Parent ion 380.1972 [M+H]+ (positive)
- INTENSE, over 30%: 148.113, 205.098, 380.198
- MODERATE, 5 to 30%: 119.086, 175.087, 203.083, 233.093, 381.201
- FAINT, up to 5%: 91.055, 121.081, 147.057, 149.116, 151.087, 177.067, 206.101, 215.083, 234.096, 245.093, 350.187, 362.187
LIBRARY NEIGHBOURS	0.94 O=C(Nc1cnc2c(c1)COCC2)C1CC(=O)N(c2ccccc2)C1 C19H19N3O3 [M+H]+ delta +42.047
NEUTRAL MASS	379.1896
FORMULA	C22H25N3O3
NEUTRAL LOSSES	H2O (water) to 362.187
SMILES	c1c(NC(=O)C2CC(=O)N(c3c(C)cc(C)cc3C)C2)cnc2c1COCC2
INSTRUMENT	Bruker timsTOF Pro 2
COLLISION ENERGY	20/40/60 eV combined
CCS	200.5
